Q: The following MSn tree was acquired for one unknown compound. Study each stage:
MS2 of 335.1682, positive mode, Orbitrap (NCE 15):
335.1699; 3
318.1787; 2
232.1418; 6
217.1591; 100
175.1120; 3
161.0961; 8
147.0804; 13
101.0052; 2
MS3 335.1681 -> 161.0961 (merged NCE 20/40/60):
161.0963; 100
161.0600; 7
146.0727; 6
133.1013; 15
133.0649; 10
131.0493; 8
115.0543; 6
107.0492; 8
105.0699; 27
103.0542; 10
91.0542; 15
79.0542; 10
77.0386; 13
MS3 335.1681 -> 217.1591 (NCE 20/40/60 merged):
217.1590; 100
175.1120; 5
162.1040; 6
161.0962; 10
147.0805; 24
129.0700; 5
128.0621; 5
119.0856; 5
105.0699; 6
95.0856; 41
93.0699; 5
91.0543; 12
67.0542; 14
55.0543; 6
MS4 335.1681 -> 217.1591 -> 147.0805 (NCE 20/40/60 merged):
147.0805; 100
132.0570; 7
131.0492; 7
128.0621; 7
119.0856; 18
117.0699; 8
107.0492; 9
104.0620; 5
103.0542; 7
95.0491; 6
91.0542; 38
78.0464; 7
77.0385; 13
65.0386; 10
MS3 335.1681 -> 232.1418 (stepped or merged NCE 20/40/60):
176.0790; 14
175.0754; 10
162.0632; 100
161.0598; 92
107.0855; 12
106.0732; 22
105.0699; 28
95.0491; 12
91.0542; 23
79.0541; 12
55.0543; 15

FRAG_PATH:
C19H27O3S+ -(C8H14O2S)-> C11H13O+
C19H27O3S+ -(C4H6O2S)-> C15H21O+ -(C5H10)-> C10H11O+
Question: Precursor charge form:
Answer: [M+H]+
Question: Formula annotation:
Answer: C19H26O3S
Question: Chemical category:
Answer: Sesquiterpenoids
Question: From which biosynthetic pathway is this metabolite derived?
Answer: Terpenoids > Sesquiterpenoids > Eremophilane sesquiterpenoids
Question: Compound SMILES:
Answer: C1CC(OC(=O)C=CSC)C(C)C2(C)CC(=C(C)C)C(=O)C=C12
Question: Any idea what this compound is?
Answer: Ues7BS5jmk
